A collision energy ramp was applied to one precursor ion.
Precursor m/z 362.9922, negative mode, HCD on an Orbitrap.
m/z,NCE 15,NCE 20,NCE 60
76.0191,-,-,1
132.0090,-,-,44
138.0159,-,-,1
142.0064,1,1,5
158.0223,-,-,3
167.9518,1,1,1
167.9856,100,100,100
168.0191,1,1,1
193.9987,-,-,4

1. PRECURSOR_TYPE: [M-H]-
2. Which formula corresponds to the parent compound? C14H9Cl2F3N2O2
3. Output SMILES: O=C(Nc1cc(Cl)ccc1O)Nc1cc(C(F)(F)F)ccc1Cl
